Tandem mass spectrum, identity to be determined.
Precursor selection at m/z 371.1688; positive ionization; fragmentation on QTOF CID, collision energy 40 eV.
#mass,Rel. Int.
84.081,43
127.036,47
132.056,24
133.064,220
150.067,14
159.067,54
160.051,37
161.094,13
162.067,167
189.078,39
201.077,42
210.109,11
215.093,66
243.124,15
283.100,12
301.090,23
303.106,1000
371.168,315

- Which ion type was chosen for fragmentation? [M+H]+
- What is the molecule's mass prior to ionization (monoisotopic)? 370.1605
- Elemental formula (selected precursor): C20H21F2N4O+
- Note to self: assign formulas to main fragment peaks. 303.106 C15H13F2N4O+; 215.093 C11H11N4O+; 201.077 C10H9N4O+; 189.078 C9H9N4O+; 162.067 C8H8N3O+; 159.067 C8H7N4+; 127.036 C7H5F2+; 84.081 C5H10N+
- What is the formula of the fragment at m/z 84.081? C5H10N+
- m/z 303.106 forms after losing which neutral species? C5H8
- Which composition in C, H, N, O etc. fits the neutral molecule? C20H20F2N4O
- Ring/double-bond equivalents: 12
- Please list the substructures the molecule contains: amide; benzene ring; pyridine; imidazole; aryl fluoride
- Suggested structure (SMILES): c1nc2cc(C(=O)N(Cc3cc(F)ccc3F)C3CCCC3)cnc2n1C
